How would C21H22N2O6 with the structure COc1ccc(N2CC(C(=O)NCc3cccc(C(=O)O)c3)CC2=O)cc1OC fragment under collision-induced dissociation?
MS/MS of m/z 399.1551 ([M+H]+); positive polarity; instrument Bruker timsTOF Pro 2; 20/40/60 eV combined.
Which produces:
strong (>30%): 166.0873 [C9H12NO2+] 282.1135 381.1459 [C21H21N2O5+]
medium (5-30%): 122.0370 [C7H6O2+] 135.0450 [C8H7O2+] 138.0685 [C8H10O2+] 150.0559 [C8H8NO2+] 151.0636 [C8H9NO2+] 223.1002 238.0876 399.1556 [C21H23N2O6+]
weak (<5%): 119.0503 [C8H7O+] 122.0609 [C7H8NO+] 123.0444 [C7H7O2+] 208.0763 234.0810 254.1187 264.1034 266.0822 267.0903
CCS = 193.1
